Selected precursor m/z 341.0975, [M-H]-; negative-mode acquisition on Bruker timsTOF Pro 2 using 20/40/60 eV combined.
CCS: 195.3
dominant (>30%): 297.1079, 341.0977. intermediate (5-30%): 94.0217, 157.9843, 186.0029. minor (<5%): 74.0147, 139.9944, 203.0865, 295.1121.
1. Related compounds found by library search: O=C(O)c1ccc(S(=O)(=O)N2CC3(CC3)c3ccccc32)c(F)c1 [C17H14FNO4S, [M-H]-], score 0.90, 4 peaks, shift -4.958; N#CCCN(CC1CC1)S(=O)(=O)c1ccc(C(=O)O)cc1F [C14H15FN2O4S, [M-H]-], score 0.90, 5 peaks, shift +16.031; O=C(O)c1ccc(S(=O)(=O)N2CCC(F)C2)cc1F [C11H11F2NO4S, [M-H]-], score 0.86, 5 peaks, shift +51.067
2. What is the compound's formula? C15H19FN2O4S
3. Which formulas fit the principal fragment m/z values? 297.1079 C14H18FN2O2S-; 157.9843 C6H3FO2S-; 94.0217 C6H3F-
4. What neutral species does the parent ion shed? CO2 (carbon dioxide) to 297.1079
5. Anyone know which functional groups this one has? carboxylic acid; tertiary amine; sulfonamide; benzene ring; piperidine; aryl fluoride
6. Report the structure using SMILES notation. CN1CCC2(CC1)CCN2S(=O)(=O)c1ccc(C(=O)O)cc1F
